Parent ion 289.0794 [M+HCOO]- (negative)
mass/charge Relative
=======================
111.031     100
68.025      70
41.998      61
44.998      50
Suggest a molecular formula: C8H12N4O5
Peak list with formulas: 111.031 C3H3N4O-, 68.025 C2H2N3-, 41.998 CNO-
Identify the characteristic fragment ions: 41.998 = cyanate
What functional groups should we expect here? amide; alcohol
Candidate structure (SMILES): NC(=O)c1ncn(C2OC(CO)C(O)C2O)n1
Structure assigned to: ribavirin
Usual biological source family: Trichocomaceae
MS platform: Orbitrap ID-X
Energy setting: NCE 60
